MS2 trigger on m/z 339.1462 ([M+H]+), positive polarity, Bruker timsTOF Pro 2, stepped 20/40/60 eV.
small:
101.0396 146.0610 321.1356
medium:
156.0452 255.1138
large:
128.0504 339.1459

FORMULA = C18H18N4O3
SMILES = Cc1noc(C2C(C)OCCN2C(=O)c2ccc3ccccc3n2)n1
